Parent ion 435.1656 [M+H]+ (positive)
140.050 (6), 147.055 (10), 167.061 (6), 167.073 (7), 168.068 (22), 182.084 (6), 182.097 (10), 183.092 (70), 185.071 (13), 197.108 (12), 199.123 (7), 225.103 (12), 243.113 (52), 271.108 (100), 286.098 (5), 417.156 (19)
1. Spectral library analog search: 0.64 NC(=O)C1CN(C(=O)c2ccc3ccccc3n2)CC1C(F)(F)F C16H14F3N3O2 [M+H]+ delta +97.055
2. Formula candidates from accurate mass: C14H32FN4O4PS2 (-0.8 ppm), C18H22F4N4O4 (+1.4 ppm), C23H22N4O5 (-1.6 ppm), C16H27FN6O3S2 (+3.0 ppm), C28H28Cl2 (+3.5 ppm); 105 CHNOPSFCl formulas within 5 ppm
3. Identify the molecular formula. C23H22N4O5
4. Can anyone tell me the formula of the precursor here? C23H23N4O5+
5. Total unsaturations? 15
6. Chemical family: Organoheterocyclic compounds > Diazanaphthalenes > Benzodiazines
7. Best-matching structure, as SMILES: CC1(C)NC2N(C1=O)c1ccccc1C2(O)CC(C(=O)O)n1cnc2ccccc2c1=O
8. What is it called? Tryptoquivaline Q
9. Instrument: Orbitrap ID-X, MSn scans merged into one pseudo-MS2
10. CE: NCE 15/20/40/60 merged
